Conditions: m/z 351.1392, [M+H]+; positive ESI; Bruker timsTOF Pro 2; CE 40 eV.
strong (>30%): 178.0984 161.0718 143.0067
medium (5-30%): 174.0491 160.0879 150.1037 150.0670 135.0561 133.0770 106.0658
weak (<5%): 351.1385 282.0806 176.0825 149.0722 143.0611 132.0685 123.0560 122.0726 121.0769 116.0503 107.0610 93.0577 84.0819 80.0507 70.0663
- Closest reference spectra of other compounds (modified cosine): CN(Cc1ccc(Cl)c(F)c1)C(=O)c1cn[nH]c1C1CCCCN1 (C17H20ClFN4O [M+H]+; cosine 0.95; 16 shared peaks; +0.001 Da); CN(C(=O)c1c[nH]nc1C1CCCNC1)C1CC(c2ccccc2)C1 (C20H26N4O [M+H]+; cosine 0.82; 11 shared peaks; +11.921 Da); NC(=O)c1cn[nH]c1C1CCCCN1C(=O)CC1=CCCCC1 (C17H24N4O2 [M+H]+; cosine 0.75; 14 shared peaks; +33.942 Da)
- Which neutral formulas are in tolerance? C15H19FN6OS (-1.7 ppm), C17H20ClFN4O (+2.7 ppm), C10H22F3N4O4P (-3.3 ppm), C13H26F3O3PS (+7.7 ppm); 80 CHNOPSFCl formulas within 10 ppm
- Formula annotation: C17H20ClFN4O
- Composition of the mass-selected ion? C17H21ClFN4O+
- Lost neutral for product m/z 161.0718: C8H12ClFN2
- Total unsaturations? 9
- SMILES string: CN(Cc1ccc(F)cc1Cl)C(=O)c1cn[nH]c1C1CCCCN1
